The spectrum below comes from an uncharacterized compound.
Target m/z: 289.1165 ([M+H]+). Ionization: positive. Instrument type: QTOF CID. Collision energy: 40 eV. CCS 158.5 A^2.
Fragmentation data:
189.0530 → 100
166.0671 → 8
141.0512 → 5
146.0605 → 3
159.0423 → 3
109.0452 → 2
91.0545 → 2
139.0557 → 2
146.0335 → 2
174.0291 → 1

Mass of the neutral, [M+H]+ basis: 289.1165 - 1.0073 = 288.1092 Da
32 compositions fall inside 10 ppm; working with C13H15F3N2O2 (+2.3 ppm; RDBE 6).
Subformula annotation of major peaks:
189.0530 C9H8F3O+, loss of C4H8N2O
141.0512 C8H7F2+, loss of C5H9FN2O2
Record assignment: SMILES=c1(OC)ccc(CNC(=O)NC2CC2)c(C(F)(F)F)c1; formula=C13H15F3N2O2
